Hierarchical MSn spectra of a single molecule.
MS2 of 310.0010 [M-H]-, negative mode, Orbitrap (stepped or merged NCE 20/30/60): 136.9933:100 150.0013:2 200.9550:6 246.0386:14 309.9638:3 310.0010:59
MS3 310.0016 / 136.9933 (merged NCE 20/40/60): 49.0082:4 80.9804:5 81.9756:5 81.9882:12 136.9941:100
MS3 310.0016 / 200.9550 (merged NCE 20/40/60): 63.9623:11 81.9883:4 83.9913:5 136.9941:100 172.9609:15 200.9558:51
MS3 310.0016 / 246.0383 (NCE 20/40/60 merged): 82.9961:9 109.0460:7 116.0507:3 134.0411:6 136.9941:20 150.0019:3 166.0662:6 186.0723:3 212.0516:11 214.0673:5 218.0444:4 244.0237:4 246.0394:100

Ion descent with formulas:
C13H9FNO3S2-, minus C7H6FO2S gives C6H3NOS-
C13H9FNO3S2-, minus C7H6F gives C6H3NO3S2-
C13H9FNO3S2-, minus O2S gives C13H9FNOS-
FORMULA	C13H10FNO3S2
NAME	1-(3-fluorobenzyl)-1H-thieno[3,2-c][1,2]thiazin-4(3H)-one 2,2-dioxide
SMILES	c1ccc(CN2c3ccsc3C(=O)CS2(=O)=O)cc1F
